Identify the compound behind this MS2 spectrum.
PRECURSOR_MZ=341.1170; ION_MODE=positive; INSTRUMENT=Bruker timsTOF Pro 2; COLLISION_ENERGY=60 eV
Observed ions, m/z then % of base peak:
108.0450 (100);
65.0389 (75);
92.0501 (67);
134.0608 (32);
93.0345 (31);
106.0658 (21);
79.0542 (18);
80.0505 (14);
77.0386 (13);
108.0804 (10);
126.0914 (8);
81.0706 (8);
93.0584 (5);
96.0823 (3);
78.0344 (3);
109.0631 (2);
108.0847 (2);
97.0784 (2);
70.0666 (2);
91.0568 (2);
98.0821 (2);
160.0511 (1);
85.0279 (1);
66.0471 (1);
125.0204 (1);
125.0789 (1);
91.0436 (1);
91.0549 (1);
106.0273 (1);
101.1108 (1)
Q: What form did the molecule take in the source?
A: [M+H]+
Q: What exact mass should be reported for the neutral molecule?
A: 340.1093
Q: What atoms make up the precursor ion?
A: C15H21N2O5S+
Q: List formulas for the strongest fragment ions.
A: 108.0450 C6H6NO+; 92.0501 C6H6N+; 65.0389 C5H5+
Q: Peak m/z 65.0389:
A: C5H5+
Q: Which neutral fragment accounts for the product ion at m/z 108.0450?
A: C9H15NO4S
Q: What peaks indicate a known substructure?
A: 77.0386 = phenyl
Q: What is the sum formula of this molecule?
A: C15H20N2O5S
Q: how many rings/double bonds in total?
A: 7
Q: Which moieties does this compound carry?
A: carboxylic acid, amide, sulfonamide, benzene ring, pyrrolidine
Q: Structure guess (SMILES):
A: CC(=O)Nc1ccc(S(=O)(=O)N2CCCC2CCC(=O)O)cc1
